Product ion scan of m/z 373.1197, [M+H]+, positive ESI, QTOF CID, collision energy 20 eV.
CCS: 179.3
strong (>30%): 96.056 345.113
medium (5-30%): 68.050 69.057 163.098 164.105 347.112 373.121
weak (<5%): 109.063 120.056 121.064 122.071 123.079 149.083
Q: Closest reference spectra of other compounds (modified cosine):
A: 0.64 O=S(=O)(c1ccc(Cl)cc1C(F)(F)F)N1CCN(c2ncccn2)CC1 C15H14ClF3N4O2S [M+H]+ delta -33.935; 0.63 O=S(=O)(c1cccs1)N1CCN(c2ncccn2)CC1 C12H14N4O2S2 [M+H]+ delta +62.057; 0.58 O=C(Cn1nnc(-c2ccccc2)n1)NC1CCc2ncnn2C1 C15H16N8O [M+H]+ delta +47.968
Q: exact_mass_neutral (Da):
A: 372.1117
Q: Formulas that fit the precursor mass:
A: C15H16N8O2S (+2.0 ppm), C22H16N2O4 (+3.8 ppm), C19H17F5O2 (-6.6 ppm); 132 CHNOPSFCl formulas within 10 ppm
Q: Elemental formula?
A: C15H16N8O2S
Q: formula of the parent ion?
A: C15H17N8O2S+
Q: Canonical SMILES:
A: O=S(=O)(c1cccc(-n2cnnn2)c1)N1CCN(c2cnccn2)CC1
